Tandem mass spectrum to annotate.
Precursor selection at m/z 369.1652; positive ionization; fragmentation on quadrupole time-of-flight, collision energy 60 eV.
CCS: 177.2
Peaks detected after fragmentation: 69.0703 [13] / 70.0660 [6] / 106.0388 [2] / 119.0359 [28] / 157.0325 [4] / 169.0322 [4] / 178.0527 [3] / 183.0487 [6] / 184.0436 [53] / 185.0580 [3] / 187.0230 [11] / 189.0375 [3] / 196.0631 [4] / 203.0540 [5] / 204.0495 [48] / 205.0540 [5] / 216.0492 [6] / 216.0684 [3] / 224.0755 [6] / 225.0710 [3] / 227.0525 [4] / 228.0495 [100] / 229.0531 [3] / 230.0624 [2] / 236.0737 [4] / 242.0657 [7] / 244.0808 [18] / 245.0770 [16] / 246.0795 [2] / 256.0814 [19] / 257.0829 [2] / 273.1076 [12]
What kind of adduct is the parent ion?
[M+H]+
Write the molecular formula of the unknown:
C16H19F3N6O
Structure, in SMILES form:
O=C(C1CCCC1)N1CCC(Nc2nc(C(F)(F)F)nc3[nH]cnc23)C1
